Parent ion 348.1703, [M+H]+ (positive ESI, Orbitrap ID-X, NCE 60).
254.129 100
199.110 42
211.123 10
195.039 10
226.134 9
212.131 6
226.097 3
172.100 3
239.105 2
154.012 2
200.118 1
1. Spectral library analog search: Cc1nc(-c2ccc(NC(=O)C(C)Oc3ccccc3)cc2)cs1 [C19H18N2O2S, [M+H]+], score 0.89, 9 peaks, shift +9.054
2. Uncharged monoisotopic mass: 347.1634
3. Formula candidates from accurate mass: C21H21N3O2 (-1.0 ppm), C11H27FN3O6P (+2.5 ppm), C14H26FN5S2 (+4.8 ppm); 23 CHNOPSFCl formulas within 5 ppm
4. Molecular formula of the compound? C21H21N3O2
5. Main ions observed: 254.129 C15H16N3O+, 226.134 C14H16N3+, 199.110 C12H13N3+
6. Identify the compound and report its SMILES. c1cccc(OC(C)C(=O)Nc2cccc(-c3cnc4n3CCC4)c2)c1
